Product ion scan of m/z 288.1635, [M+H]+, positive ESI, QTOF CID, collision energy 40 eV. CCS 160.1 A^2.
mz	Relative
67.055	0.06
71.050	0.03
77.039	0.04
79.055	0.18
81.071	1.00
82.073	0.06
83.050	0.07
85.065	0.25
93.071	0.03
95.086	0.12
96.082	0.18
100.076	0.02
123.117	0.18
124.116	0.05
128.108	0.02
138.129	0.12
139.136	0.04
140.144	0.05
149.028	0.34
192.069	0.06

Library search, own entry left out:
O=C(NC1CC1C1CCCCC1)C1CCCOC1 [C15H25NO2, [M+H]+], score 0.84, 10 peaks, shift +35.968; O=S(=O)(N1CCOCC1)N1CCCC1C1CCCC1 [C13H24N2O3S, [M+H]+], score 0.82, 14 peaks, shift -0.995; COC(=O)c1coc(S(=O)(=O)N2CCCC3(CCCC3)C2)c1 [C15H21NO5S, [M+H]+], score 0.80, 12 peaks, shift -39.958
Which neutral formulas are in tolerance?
C14H25NO3S (+2.5 ppm), C10H24F2N3O2P (-4.2 ppm), C7H22FN7O2S (+7.8 ppm); 10 CHNOPSFCl formulas within 10 ppm
Formula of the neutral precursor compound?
C14H25NO3S
Give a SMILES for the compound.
CC1CC2CCCCC2N1S(=O)(=O)CC1CCCO1
